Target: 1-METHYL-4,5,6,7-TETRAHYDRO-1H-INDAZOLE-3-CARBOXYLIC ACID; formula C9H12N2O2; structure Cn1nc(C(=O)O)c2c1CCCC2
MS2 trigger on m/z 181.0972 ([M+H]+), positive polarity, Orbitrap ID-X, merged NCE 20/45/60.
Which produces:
strong (>30%): 181.0973
medium (5-30%): 42.0339 67.0541 68.0494 94.0651 135.0553 163.0866
weak (<5%): 66.0338 79.0541 93.0447 93.0573 95.0491
